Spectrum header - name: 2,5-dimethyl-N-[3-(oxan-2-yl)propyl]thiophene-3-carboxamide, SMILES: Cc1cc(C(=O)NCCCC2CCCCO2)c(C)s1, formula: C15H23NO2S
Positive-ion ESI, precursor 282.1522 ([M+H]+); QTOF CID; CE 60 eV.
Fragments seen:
strong (>30%): 77.039 111.027 [C6H7S+] 139.022 [C7H7OS+]
medium (5-30%): 70.996 78.047 [C6H6+] 85.011
weak (<5%): 67.055 [C5H7+] 82.995
